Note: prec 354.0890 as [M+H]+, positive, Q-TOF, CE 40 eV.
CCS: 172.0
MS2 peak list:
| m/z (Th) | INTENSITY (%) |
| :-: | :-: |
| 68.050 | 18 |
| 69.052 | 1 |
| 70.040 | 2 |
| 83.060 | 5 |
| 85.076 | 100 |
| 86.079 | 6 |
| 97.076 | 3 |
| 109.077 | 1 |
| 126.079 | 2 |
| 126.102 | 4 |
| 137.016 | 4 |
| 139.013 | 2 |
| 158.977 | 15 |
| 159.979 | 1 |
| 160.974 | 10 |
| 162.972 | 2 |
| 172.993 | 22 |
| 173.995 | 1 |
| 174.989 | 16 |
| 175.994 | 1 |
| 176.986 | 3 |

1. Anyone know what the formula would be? C15H17Cl2N5O
2. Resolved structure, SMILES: NC1CN(C(=O)CCc2ccc(Cl)cc2Cl)CC1n1ccnn1
